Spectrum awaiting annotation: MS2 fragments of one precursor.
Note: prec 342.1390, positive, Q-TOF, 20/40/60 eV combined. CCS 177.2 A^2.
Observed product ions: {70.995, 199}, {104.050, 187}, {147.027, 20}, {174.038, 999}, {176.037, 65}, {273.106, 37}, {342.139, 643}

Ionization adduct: [M+H]+
Anyone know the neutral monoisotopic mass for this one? 341.1310
Report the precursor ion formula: C17H20N5OS+
What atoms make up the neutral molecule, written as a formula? C17H19N5OS
Predicted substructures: tertiary amine, benzene ring, morpholine, thiazole
Output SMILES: c1ccc(-c2nc(CN3CCOC(Cn4cncn4)C3)cs2)cc1
Compound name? 4-[(2-phenyl-1,3-thiazol-4-yl)methyl]-2-[(1H-1,2,4-triazol-1-yl)methyl]morpholine
